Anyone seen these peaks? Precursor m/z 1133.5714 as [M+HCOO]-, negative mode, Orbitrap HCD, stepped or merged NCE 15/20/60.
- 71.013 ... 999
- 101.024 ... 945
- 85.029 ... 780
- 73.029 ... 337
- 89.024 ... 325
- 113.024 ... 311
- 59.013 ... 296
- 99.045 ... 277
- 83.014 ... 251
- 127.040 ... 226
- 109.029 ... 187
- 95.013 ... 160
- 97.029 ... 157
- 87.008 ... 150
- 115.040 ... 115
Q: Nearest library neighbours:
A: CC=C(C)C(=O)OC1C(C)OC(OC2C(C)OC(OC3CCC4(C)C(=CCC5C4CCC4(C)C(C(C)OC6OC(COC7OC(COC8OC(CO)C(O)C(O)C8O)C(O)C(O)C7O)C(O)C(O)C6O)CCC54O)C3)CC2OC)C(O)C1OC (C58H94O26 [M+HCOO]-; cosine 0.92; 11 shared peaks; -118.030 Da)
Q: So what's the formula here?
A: C54H88O22
Q: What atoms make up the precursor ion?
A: C55H89O24-
Q: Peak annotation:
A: 101.024 C4H5O3-, 89.024 C3H5O3-, 85.029 C4H5O2-, 73.029 C3H5O2-, 71.013 C3H3O2-
Q: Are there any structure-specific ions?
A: 113.024 = hexuronic-acid or hexose ring fragment; 59.013 = acetate or sugar cross-ring ion
Q: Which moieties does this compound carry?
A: alcohol, glycoside
Q: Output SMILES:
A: CC1OC(OC2C(OC3CCC4(C)C(CCC5(C)C4C=CC46OCC7(CCC(C)(C)CC74)C(OC4OC(C)C(O)C(O)C4O)CC56C)C3(C)CO)OC(CO)C(O)C2OC2OC(CO)C(O)C(O)C2O)C(O)C(O)C1O
